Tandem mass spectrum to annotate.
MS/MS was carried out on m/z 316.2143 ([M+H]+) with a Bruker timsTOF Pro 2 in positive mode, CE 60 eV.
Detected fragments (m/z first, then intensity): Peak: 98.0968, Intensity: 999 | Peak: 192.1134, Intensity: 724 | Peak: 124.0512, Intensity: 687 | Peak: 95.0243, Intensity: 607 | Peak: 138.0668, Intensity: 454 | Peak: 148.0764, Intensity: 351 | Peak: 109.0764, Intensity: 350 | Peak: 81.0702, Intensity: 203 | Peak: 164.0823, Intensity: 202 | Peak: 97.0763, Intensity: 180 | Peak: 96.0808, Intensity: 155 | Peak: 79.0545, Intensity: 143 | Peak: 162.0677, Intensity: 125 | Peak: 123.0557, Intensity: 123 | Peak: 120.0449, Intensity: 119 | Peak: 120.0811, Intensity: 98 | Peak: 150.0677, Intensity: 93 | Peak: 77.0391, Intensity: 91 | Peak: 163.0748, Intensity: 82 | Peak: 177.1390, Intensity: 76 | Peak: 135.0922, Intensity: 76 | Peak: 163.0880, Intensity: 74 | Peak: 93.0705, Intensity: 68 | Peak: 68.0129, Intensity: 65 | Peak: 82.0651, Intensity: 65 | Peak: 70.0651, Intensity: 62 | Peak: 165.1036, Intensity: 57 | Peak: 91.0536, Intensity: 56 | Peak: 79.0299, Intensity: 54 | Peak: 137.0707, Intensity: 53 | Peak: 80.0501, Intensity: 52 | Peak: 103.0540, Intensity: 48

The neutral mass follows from [M+H]+ as 316.2143 - 1.0073 = 315.2070 Da.
Accurate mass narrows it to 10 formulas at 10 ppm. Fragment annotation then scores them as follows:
C14H26FN5O2 -0.1 ppm, 77%
C15H30N3O2P -1.7 ppm, 72%
C17H25N5O +3.5 ppm, 100%
Taking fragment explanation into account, C17H25N5O ranks highest (+3.5 ppm; RDBE 8).
Annotated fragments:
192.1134 C10H14N3O+, loss of C7H12N2
164.0823 C8H10N3O+, loss of C9H16N2
138.0668 C6H8N3O+, loss of C11H18N2
124.0512 C5H6N3O+, loss of C12H20N2
109.0764 C6H9N2+, loss of C11H17N3O
98.0968 C6H12N+, loss of C11H14N4O
97.0763 C5H9N2+, loss of C12H17N3O
95.0243 C4H3N2O+, loss of C13H23N3
81.0702 C6H9+, loss of C11H17N5O
Taken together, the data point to CCOc1cc(N2CCC(Cn3nc(C)cc3C)CC2)ncn1 (C17H25N5O).
